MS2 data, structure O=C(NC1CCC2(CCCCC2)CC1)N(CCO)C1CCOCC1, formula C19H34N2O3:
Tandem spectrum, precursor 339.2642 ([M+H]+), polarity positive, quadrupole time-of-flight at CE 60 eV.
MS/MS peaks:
65.040,0.097 "C5H5+"
67.055,0.526 "C5H7+"
74.061,1.000 "C3H8NO+"
77.039,0.036 "C6H5+"
79.056,0.094 "C6H7+"
81.071,0.249 "C6H9+"
83.086,0.071 "C6H11+"
85.066,0.248 "C5H9O+"
88.077,0.045 "C4H10NO+"
93.070,0.080 "C7H9+"
95.086,0.909 "C7H11+"
100.076,0.036 "C5H10NO+"
109.102,0.208 "C8H13+"
118.087,0.046 "C5H12NO2+"
146.118,0.289 "C7H16NO2+"
CCS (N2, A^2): 190.6
